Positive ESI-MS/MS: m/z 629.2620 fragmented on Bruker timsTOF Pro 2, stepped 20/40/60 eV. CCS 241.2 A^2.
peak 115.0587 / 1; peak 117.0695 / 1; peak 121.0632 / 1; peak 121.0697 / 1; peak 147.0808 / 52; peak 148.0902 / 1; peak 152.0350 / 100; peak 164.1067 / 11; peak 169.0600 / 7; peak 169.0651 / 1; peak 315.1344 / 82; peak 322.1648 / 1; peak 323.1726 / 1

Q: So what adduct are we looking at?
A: [2M+H]+
Q: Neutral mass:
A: 314.1267
Q: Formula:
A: C17H18N2O4
Q: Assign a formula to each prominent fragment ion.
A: 315.1344 C17H19N2O4+; 169.0600 C7H9N2O3+; 164.1067 C10H14NO+; 152.0350 C7H6NO3+; 147.0808 C10H11O+
Q: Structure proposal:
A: COc1cccc(C2CC2NC(=O)c2c[nH]c(=O)cc2OC)c1
